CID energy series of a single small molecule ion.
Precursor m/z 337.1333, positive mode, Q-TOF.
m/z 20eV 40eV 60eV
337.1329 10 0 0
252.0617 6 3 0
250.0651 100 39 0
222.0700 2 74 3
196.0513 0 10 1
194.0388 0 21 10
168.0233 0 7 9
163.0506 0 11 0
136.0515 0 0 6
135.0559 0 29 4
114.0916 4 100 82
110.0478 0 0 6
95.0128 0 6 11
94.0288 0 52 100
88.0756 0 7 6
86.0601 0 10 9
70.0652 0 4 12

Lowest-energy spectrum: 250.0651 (C11H12N3O2S+) on top. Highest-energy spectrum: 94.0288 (C5H4NO+) on top.
Which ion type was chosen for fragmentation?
[M+H]+
Label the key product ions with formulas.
250.0651 C11H12N3O2S+, 222.0700 C10H12N3OS+, 194.0388 C8H8N3OS+, 114.0916 C6H12NO+, 95.0128 C5H3O2+, 94.0288 C5H4NO+, 70.0652 C4H8N+
Which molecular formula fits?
C15H20N4O3S
Structure, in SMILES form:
CCn1c(SC(C)C(=O)N2CCOCC2)nnc1-c1ccco1
Compound:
2-{[4-ethyl-5-(furan-2-yl)-4H-1,2,4-triazol-3-yl]sulfanyl}-1-(morpholin-4-yl)propan-1-one
